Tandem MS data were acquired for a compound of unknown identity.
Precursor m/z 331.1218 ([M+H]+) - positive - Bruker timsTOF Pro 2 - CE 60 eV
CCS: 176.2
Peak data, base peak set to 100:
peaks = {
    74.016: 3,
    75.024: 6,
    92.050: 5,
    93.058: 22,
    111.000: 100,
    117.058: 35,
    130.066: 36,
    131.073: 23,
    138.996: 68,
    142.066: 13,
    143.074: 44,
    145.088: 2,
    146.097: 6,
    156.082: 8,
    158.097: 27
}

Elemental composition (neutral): C18H19ClN2O2. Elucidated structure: O=C(c1cccc(Cl)c1)N1CCC(O)(Cc2ccccn2)CC1.
